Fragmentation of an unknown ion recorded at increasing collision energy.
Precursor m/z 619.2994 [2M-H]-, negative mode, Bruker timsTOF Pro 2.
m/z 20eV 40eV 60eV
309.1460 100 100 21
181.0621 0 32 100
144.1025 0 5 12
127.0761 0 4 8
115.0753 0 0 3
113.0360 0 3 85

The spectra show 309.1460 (C15H21N2O5-) as the strongest signal at low energy, with 181.0621 (C8H9N2O3-) taking its place at high energy.
Question: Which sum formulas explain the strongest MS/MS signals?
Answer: 309.1460 C15H21N2O5-, 181.0621 C8H9N2O3-, 144.1025 C7H14NO2-, 113.0360 C4H5N2O2-
Question: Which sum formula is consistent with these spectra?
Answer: C15H22N2O5
Question: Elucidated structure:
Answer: CC(C)CC(CNC(=O)C(C)NC(=O)c1ccco1)C(=O)O
